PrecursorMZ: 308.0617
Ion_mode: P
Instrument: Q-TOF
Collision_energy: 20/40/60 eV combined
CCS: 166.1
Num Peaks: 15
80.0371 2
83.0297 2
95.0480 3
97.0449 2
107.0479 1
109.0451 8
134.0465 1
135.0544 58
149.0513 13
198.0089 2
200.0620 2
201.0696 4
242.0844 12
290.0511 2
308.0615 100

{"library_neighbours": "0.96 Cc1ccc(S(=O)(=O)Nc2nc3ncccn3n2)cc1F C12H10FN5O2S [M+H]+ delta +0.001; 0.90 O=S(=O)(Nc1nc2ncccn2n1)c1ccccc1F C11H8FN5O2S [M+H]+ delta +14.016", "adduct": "[M+H]+", "candidate_formulas": "C14H14ClN3OS (-0.6 ppm), C12H10FN5O2S (+1.6 ppm), C8H16ClF2N3O3S (-8.1 ppm); 61 CHNOPSFCl formulas within 10 ppm", "formula": "C12H10FN5O2S", "smiles": "Cc1cc(S(=O)(=O)Nc2nc3ncccn3n2)ccc1F"}
